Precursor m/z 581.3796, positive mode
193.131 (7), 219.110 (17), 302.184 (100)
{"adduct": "[2M+Na]+", "formula": "C15H25N3O2", "precursor_ion": "C30H50N6NaO4+", "fragments": "302.184 C15H25N3NaO2+, 219.110 C10H16N2NaO2+, 193.131 C9H18N2NaO+", "smiles": "CC1CCCCN1C(=O)CCNC(=O)NC1CC=CC1", "instrument": "Bruker timsTOF Pro 2", "collision_energy": "60 eV", "ccs": "246.6"}
